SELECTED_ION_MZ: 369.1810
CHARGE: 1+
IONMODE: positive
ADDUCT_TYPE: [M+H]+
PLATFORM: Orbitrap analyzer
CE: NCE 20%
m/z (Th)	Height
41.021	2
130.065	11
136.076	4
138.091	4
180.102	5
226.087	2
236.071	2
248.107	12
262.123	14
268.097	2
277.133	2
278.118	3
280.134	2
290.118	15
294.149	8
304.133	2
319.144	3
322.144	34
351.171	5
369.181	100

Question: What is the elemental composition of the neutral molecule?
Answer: C21H24N2O4
Question: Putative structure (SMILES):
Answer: CC=C1C[N+](C)([O-])C2Cc3c([nH]c4ccccc34)C(=O)CC1C2C(=O)OC
